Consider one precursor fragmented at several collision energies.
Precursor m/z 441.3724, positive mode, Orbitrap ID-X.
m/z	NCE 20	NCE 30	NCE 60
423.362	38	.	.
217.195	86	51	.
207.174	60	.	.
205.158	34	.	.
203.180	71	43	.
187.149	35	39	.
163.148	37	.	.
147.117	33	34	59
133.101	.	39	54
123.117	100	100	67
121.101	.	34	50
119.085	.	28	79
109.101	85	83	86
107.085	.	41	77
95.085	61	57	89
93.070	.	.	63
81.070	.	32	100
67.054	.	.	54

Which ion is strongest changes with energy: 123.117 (C9H15+) at the low end, 81.070 (C6H9+) at the high end.
{"adduct": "[M+H-2H2O]+", "formula": "C30H52O4", "smiles": "CC(C)=CCCC(C)(O)C1CCC2(C)C1C(O)CC1C3(C)CCC(O)C(C)(C)C3C(O)CC12C", "name": "Protopanaxatriol"}
